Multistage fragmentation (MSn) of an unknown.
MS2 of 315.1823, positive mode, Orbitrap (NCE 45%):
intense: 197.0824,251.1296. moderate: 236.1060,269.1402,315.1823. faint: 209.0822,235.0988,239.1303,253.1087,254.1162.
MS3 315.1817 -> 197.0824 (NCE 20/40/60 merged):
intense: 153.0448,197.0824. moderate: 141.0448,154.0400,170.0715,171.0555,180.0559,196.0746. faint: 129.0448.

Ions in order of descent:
C17H23N4O2+ -(C6H14O2)-> C11H9N4+
Which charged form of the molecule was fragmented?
[M+H]+
Formula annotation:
C17H22N4O2
Predicted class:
Quinolines and derivatives / Imidazoquinolines
SMILES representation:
c12ccccc1c1c(nc(COCC)n1CC(C)(C)O)c(N)n2
Name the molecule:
1-[2-(ethoxymethyl)-4-imino-5H-imidazo[4,5-c]quinolin-1-yl]-2-methylpropan-2-ol
